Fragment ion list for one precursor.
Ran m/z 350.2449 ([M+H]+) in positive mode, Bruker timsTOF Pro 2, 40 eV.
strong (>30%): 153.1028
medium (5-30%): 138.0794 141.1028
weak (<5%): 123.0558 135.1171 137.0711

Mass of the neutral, [M+H]+ basis: 350.2449 - 1.0073 = 349.2376 Da
Searched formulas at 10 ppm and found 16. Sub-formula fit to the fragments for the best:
C12H31N9OS +1.1 ppm, 97%
C19H31N3O3 +3.1 ppm, 99%
C14H29F2N7O -7.3 ppm, 98%
C12H28FN9O2 +7.5 ppm, 98%
The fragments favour C19H31N3O3 (+3.1 ppm; RDBE 6).
Can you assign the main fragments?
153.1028 C8H13N2O+, loss of C11H19NO2
141.1028 C7H13N2O+, loss of C12H19NO2
138.0794 C7H10N2O+, loss of C12H22NO2
Fragments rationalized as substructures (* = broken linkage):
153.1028 *Cc1c(CC)nn(C)c1OC
141.1028 *c1c(CC)nn(C)c1OC
138.0794 *c1c(CC)nn(C)c1OC
This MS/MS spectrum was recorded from CCc1nn(C)c(OC)c1CNC(=O)C1CC(O)(C2CCCCC2)C1, which has the formula C19H31N3O3.
